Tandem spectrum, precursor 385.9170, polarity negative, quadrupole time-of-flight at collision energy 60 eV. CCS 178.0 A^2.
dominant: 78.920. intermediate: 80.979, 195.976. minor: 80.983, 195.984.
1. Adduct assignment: [M-H]-
2. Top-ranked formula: C13H10BrNO4S2
3. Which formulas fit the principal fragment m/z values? 195.976 C8H7BrN-, 80.979 C4HS-, 78.920 Br-
4. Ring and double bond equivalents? 9
5. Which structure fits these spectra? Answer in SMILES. C(=O)(O)c1csc(S(=O)(=O)N2CCc3cc(Br)ccc32)c1
